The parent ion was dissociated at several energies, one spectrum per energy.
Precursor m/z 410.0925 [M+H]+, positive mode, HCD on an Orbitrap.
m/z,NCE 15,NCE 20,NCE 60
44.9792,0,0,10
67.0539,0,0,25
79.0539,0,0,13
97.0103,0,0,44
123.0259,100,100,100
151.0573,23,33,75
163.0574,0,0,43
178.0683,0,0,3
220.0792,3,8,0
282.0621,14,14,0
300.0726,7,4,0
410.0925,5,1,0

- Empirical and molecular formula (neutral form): C19H23NO3S3
- Deduced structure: O=C(N1CCC(c2cccs2)S(=O)(=O)CC1)C1(c2cccs2)CCCC1
